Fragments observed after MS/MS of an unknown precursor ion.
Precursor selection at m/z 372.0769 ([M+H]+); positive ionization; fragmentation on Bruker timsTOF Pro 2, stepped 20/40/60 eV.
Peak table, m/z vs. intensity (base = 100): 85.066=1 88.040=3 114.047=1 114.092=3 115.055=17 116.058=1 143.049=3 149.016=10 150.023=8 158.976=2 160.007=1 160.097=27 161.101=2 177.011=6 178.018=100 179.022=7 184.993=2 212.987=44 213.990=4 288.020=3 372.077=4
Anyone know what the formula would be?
C17H19Cl2NO4
Putative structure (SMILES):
O=C(O)CN(C(=O)C1CC1c1ccc(Cl)cc1Cl)C1CCOCC1
